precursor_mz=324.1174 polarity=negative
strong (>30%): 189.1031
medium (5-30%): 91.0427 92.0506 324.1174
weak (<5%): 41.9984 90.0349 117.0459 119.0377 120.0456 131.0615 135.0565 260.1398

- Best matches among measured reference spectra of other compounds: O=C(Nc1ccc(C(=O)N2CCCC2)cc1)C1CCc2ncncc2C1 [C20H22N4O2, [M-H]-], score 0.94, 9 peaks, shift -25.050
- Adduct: [M-H]-
- MONOISOTOPIC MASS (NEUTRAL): 325.1249
- Possible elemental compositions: C18H19N3OS (-0.6 ppm), C15H17F2N3O3 (+2.7 ppm), C13H14F3N7 (-4.9 ppm); 22 CHNOPSFCl formulas within 5 ppm
- Composition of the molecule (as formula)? C18H19N3OS
- Do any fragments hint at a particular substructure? 41.9984 = cyanate
- Which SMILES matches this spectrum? c1ccc(NC(=S)Nc2ccc(C(=O)N3CCCC3)cc2)cc1
- Which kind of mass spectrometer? Orbitrap ID-X, MSn scans merged into one pseudo-MS2
- Energy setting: stepped or merged NCE 15/20/40/60
